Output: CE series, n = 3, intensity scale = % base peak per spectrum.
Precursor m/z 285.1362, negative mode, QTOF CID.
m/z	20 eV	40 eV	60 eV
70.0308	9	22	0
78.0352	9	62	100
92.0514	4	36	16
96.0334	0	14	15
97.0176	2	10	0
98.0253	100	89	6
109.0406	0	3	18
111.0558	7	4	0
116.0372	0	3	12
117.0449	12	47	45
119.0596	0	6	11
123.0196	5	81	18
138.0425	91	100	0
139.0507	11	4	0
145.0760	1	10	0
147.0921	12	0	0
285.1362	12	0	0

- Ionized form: [M-H]-
- Main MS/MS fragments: 147.0921 C9H11N2-, 145.0760 C9H9N2-, 139.0507 C6H7N2O2-, 138.0425 C6H6N2O2-, 123.0196 C5H3N2O2-, 119.0596 C7H7N2-, 117.0449 C7H5N2-, 116.0372 C7H4N2-
- Elemental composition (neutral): C15H18N4O2
- Write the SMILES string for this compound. Cc1noc(C)c1NC(=O)N(Cc1cccnc1)C1CC1
